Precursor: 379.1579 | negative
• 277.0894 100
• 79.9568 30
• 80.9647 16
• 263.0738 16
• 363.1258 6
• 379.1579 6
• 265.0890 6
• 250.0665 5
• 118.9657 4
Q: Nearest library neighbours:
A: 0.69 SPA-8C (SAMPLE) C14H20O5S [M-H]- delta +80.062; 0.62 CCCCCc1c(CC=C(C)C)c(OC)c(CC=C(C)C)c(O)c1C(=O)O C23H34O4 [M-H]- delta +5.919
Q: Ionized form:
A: [M-H]-
Q: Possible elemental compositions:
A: C20H28O5S (-1.5 ppm), C14H27F3O8 (-1.6 ppm), C17H30Cl2F4 (-2.3 ppm); 47 CHNOPSFCl formulas within 5 ppm
Q: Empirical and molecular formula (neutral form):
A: C20H28O5S
Q: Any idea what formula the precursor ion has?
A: C20H27O5S-
Q: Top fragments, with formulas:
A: 277.0894 C15H17O3S-, 80.9647 HO3S-, 79.9568 O3S-
Q: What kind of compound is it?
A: Prenol lipids / Diterpenoids
Q: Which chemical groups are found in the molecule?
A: carboxylic acid, sulfonic acid, benzene ring
Q: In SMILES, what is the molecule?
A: CC(C)c1cc2c(cc1S(=O)(=O)O)C1(C)CCCC(C)(C(=O)O)C1CC2
Q: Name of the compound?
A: Ecabet
Q: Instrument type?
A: Orbitrap ID-X
Q: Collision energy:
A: 75% (normalized)
